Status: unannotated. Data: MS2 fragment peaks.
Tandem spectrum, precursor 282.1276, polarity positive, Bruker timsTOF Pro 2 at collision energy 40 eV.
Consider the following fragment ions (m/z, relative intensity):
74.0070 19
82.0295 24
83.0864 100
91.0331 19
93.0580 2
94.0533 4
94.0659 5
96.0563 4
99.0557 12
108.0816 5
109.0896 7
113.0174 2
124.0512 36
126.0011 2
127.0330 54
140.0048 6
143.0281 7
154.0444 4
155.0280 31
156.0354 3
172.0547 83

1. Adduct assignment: [M+H]+
2. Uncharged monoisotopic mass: 281.1198
3. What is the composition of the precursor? C13H20N3O2S+
4. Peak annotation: 172.0547 C6H10N3OS+; 155.0280 C6H7N2OS+; 127.0330 C5H7N2S+; 124.0512 C5H6N3O+; 83.0864 C6H11+
5. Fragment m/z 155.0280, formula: C6H7N2OS+
6. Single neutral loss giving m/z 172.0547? C7H10O
7. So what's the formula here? C13H19N3O2S
8. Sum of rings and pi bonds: 6
9. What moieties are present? amide, thioether, pyrimidine
10. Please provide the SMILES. c1c(CNC(=O)C(C)CC(=C)C)[nH]c(SC)nc1=O
